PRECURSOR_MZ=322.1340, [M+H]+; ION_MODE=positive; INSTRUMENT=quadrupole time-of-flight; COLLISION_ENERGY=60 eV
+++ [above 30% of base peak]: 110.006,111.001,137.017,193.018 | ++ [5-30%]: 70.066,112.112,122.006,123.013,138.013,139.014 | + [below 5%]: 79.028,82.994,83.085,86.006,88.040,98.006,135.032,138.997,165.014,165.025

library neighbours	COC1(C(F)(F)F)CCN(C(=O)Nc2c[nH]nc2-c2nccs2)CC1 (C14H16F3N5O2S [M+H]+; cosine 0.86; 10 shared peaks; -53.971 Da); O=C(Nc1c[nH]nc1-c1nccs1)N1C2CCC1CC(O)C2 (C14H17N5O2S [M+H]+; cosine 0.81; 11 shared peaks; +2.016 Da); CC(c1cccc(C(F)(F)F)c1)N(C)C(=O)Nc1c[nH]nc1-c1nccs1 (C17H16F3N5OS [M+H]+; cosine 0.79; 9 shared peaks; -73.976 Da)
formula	C14H19N5O2S
precursor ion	C14H20N5O2S+
fragments	193.018 C7H5N4OS+, 165.025 C6H5N4S+, 112.112 C7H14N+, 83.085 C6H11+, 70.066 C4H8N+
rdbe	8
smiles	CCC1(O)CCN(C(=O)Nc2c[nH]nc2-c2nccs2)CC1
